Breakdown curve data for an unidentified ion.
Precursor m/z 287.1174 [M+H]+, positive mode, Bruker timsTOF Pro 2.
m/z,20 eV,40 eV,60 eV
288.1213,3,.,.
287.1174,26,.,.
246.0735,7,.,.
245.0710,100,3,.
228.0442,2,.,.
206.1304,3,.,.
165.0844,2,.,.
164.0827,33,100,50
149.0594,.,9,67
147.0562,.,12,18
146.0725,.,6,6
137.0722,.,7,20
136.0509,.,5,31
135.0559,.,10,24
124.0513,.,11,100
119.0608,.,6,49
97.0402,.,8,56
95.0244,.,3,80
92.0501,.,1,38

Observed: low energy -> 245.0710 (C8H13N4O3S+) base peak; high energy -> 124.0513 (C5H6N3O+) base peak.
Fragments: 245.0710 C8H13N4O3S+; 164.0827 C8H10N3O+; 147.0562 C8H7N2O+; 137.0722 C7H9N2O+; 136.0509 C6H6N3O+; 135.0559 C7H7N2O+; 124.0513 C5H6N3O+; 119.0608 C7H7N2+
Formula: C11H18N4O3S
Smiles: CC(C)Oc1nccnc1N1CCC(S(N)(=O)=O)C1
